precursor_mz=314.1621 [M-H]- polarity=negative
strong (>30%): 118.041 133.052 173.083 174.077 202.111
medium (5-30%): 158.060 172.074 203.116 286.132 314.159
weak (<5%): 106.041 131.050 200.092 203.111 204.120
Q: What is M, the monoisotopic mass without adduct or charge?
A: 315.1695
Q: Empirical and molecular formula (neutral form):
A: C16H21N5O2
Q: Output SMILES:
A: O=C(C1CCCCO1)N1CCC(Nc2ccc3nccn3n2)C1
Q: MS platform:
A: Bruker timsTOF Pro 2
Q: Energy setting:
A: 40 eV
Q: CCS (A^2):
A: 180.5
